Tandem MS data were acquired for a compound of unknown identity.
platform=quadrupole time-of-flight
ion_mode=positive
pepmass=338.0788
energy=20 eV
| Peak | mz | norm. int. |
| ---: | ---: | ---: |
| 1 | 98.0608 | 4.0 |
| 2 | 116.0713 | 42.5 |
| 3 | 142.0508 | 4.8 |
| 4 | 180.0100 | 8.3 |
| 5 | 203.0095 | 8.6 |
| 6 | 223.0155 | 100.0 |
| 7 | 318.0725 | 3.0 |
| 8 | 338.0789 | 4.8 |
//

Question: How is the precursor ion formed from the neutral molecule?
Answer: [M+H]+
Question: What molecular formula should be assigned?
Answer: C12H14F3N3O3S
Question: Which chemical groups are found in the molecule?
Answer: carboxylic acid; urea; pyrrolidine; thiazole; trifluoromethyl
Question: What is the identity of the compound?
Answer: 1-{[2,2,2-trifluoro-1-(4-methyl-1,3-thiazol-2-yl)ethyl]carbamoyl}pyrrolidine-3-carboxylic acid
Question: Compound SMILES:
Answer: C(NC(=O)N1CCC(C(=O)O)C1)(c1nc(C)cs1)C(F)(F)F
